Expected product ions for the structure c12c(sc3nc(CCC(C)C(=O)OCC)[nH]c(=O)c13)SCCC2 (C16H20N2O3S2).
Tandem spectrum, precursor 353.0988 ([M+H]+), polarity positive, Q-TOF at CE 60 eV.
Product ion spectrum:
mz	Height %
169.973	100
251.031	46
162.025	24
237.016	22
195.005	20
207.059	19
141.978	12
82.995	9
209.992	9
253.028	7
223.000	6
204.035	6
110.007	6
221.991	6
177.979	6
191.994	5
